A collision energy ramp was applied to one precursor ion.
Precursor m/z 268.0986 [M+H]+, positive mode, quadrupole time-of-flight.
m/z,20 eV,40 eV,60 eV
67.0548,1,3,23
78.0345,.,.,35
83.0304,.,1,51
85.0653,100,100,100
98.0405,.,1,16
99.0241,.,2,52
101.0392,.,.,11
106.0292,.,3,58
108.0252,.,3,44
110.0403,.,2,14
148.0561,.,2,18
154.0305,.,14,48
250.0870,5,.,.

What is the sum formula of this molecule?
C13H14FNO4
Canonical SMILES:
O=C(O)c1ccc(F)c(NC(=O)C2CCCCO2)c1
Exam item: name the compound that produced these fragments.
4-fluoro-3-(oxane-2-amido)benzoic acid
